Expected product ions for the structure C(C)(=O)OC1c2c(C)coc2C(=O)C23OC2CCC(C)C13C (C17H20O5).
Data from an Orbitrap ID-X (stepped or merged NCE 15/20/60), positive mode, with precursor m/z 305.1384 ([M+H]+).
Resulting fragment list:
msms <- data.frame(mz = c(43.0178, 67.0540, 85.0647, 91.0540, 95.0490, 105.0696, 123.0439, 128.0618, 135.0804, 141.0698, 156.0931, 159.0805, 175.0755, 199.1120, 212.0834, 217.1227, 227.1070, 245.1174, 263.1278, 305.1387),
  abundance = c(0.19, 0.16, 0.57, 0.12, 0.09, 0.11, 0.15, 0.09, 0.10, 0.12, 0.15, 0.16, 0.18, 0.66, 0.10, 0.34, 0.48, 1.00, 0.32, 0.18))
